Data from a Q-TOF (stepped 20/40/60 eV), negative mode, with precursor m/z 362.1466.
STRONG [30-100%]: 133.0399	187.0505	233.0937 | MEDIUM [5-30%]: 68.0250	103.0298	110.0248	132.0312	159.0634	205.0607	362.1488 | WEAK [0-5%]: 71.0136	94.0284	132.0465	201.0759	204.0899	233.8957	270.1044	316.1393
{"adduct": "[M+HCOO]-", "precursor_ion": "C16H20N5O5-", "formula": "C15H19N5O3", "groups": "amide; alcohol; pyridine; pyrrolidine", "smiles": "CCOc1ncccc1C(=O)N1CCC(O)(Cn2ccnn2)C1"}
